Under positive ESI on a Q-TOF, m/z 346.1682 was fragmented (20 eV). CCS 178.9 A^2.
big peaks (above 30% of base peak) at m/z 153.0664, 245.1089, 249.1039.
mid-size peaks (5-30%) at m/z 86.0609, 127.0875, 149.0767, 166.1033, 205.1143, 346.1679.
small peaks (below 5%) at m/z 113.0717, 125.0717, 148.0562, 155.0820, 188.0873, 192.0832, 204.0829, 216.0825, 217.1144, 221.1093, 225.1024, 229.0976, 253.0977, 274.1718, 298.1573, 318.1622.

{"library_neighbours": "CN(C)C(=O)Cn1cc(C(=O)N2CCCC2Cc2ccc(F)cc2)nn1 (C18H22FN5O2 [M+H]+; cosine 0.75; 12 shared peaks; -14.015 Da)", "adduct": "[M+H]+", "formula": "C17H20FN5O2", "fragments": "166.1033 C10H13FN+, 149.0767 C10H10F+, 86.0609 C4H8NO+", "rdbe": "10", "smiles": "CN(C)C(=O)Cn1cc(C(=O)N2CCCC2c2cccc(F)c2)nn1"}
